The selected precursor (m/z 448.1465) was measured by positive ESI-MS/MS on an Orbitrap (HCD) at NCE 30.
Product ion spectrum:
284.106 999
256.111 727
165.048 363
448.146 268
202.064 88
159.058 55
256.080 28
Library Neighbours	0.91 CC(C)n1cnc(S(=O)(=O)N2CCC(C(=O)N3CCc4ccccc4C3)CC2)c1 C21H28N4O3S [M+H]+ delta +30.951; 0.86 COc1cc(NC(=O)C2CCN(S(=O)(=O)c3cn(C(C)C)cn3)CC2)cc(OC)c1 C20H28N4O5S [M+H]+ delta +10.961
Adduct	[M+H]+
Neutral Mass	447.1399
Formula	C20H25N5O3S2
Fragments	284.106 C12H18N3O3S+, 256.111 C11H18N3O2S+, 202.064 C7H12N3O2S+, 165.048 C8H9N2S+
Smiles	c12cc(C)ccc1nc(NC(=O)C1CCN(S(=O)(=O)c3cn(C(C)C)cn3)CC1)s2
Name	N-(6-METHYL-1,3-BENZOTHIAZOL-2-YL)-1-{[1-(PROPAN-2-YL)-1H-IMIDAZOL-4-YL]SULFONYL}PIPERIDINE-4-CARBOXAMIDE
